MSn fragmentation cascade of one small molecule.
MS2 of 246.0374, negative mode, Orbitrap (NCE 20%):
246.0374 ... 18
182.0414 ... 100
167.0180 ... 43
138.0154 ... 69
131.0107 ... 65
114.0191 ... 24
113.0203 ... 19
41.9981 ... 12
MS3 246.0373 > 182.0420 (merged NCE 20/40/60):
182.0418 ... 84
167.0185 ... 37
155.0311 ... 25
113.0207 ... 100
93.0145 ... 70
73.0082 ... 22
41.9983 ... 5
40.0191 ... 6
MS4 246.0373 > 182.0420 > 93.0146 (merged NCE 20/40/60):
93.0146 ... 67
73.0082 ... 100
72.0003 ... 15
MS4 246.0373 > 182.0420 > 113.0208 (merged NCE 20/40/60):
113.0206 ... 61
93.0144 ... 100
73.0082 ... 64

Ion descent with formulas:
C10H7F3NO3- -(CHFO2)-> C9H6F2NO- -(C3H4FNO)-> C6H2F-
C10H7F3NO3- -(CHFO2)-> C9H6F2NO- -(C3H3NO)-> C6H3F2-
- By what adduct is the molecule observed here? [M-H]-
- Provide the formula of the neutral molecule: C10H8F3NO3
- Report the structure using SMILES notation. C(=O)(NC(C)C(=O)O)c1ccc(F)c(F)c1F
